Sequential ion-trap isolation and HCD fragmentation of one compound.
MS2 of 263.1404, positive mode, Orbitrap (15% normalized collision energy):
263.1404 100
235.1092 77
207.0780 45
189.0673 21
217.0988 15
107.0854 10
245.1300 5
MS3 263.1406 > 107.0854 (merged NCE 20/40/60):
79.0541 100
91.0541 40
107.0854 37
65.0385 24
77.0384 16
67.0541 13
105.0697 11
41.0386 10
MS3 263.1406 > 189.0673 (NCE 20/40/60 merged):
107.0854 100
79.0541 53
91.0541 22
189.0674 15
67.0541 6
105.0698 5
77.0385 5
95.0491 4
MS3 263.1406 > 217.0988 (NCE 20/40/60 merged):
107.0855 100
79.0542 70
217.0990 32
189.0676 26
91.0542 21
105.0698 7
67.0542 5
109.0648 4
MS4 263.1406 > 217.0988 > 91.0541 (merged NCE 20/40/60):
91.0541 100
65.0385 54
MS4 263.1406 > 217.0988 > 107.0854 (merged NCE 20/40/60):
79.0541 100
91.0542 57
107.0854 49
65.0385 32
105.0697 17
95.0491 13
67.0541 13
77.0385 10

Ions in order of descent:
C12H24O4P+ -(C4H13O4P)-> C8H11+
C12H24O4P+ -(C4H10O)-> C8H14O3P+
C12H24O4P+ -(C2H6O)-> C10H18O3P+ -(C3H11O3P)-> C7H7+
C12H24O4P+ -(C2H6O)-> C10H18O3P+ -(C2H7O3P)-> C8H11+
{"adduct": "[M+H]+", "formula": "C12H23O4P", "smiles": "CCOP(=O)(CC(=O)C1CCCCC1)OCC"}
